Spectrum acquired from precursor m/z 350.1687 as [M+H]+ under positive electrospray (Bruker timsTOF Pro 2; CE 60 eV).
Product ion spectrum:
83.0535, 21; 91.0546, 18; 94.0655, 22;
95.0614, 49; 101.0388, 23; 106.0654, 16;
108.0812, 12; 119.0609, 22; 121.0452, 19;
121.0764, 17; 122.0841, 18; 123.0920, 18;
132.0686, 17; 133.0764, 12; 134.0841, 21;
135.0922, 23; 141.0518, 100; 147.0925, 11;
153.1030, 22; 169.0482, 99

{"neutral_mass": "349.1602", "precursor_ion": "C18H22F2N3O2+", "fragments": "141.0518 C8H7F2+; 135.0922 C8H11N2+; 134.0841 C8H10N2+; 122.0841 C7H10N2+; 121.0452 C8H6F+; 119.0609 C7H7N2+; 101.0388 C8H5+; 94.0655 C6H8N+", "formula": "C18H21F2N3O2", "rdbe": "9", "groups": "amide, benzene ring, pyrazole", "smiles": "Cn1cc(C2OCCC2CNC(=O)c2ccc(C(C)(F)F)cc2)cn1", "name": "rac-4-(1,1-difluoroethyl)-N-{[(2R,3S)-2-(1-methyl-1H-pyrazol-4-yl)oxolan-3-yl]methyl}benzamide"}
